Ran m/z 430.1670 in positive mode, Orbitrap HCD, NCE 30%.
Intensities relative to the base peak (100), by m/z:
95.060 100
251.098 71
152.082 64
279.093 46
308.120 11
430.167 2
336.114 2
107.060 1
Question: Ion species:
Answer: [M+H]+
Question: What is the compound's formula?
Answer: C24H20FN5O2
Question: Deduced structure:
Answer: c1ccccc1-n1cc(CC(=O)NCC(=O)Nc2cccnc2)c(-c2ccc(F)cc2)n1
